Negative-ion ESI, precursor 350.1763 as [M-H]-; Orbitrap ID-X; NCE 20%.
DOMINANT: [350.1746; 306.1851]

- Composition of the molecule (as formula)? C22H25NO3
- Can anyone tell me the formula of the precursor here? C22H24NO3-
- Which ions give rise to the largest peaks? 306.1851 C21H24NO-
- Functional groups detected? carboxylic acid, amide, benzene ring
- Name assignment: Tamibarotene
- Translate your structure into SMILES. c1c(NC(=O)c2ccc(C(=O)O)cc2)ccc2c1C(C)(C)CCC2(C)C
